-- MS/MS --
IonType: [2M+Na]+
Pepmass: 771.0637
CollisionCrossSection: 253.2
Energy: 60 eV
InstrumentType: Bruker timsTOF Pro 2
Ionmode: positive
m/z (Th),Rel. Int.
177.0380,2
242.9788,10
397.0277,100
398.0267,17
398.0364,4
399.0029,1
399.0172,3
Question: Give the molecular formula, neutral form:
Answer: C15H13F3N2O2S2
Question: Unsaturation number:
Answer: 9
Question: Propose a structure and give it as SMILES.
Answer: Cc1nc2c(cc(OCC(=O)N(C)CC(F)(F)F)c3ccsc32)s1
